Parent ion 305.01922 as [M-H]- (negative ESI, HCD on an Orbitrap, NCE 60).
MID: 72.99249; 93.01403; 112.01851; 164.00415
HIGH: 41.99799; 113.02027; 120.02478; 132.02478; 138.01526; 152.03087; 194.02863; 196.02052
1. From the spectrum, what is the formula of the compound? C14H8F2N2O2S
2. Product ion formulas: 138.01526 C7H2F2N-, 120.02478 C7H3FN-, 41.99799 CNO-
3. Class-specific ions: 41.99799 = cyanate
4. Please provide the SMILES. O=C(Nc1cc(-c2cccs2)no1)c1cc(F)cc(F)c1
5. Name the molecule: 3,5-DIFLUORO-N-[3-(THIOPHEN-2-YL)-1,2-OXAZOL-5-YL]BENZAMIDE
